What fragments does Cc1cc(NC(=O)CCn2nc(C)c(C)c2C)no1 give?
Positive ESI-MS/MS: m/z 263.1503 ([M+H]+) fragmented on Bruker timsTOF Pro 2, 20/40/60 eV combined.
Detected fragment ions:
>30%	99.056 [C4H7N2O+]; 111.092 [C6H11N2+]; 153.067 [C7H9N2O2+]; 165.103 [C9H13N2O+]
5-30%	108.045; 111.056 [C5H7N2O+]; 123.092 [C7H11N2+]; 135.056 [C7H7N2O+]; 263.151 [C13H19N4O2+]
CCS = 162.7
